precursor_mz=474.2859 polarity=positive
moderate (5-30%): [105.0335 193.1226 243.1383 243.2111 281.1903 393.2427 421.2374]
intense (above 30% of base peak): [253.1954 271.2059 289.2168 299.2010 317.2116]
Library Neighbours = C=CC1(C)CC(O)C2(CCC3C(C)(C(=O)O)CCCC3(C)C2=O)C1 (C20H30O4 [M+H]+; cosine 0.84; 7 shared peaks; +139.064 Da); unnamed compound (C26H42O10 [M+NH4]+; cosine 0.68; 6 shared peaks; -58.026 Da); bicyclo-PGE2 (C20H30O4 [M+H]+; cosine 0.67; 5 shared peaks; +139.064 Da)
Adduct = [M+NH4]+
Neutral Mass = 456.2512
Formula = C27H36O6
Precursor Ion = C27H40NO6+
Fragments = 421.2374 C27H33O4+; 317.2116 C20H29O3+; 299.2010 C20H27O2+; 289.2168 C19H29O2+; 271.2059 C19H27O+; 253.1954 C19H25+; 243.1383 C16H19O2+; 193.1226 C12H17O2+
Diagnostic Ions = 105.0335 = benzoyl
Rdbe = 10
Np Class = Terpenoids; Diterpenoids
Smiles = C=C1C(O)C(OC(=O)c2ccccc2)C2C(C)(C(=O)O)CCCC2(C)C1CCC(C)=CCO
Reported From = Scoparia dulcis
Instrument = Orbitrap ID-X
Collision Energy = NCE 15
